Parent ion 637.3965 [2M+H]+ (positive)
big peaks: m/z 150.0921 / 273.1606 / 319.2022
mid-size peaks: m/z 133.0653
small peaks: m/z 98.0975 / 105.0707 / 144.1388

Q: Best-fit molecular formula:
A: C18H26N2O3
Q: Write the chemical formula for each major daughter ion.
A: 319.2022 C18H27N2O3+; 273.1606 C16H21N2O2+; 150.0921 C9H12NO+; 133.0653 C9H9O+; 98.0975 C6H12N+
Q: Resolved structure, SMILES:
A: CCOC1CC(CCNC(=O)NC2COc3ccccc3C2)C1
Q: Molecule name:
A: 1-(3,4-dihydro-2H-1-benzopyran-3-yl)-3-[2-(3-ethoxycyclobutyl)ethyl]urea
Q: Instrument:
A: Bruker timsTOF Pro 2
Q: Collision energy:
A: 20/40/60 eV combined
Q: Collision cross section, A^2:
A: 257.3
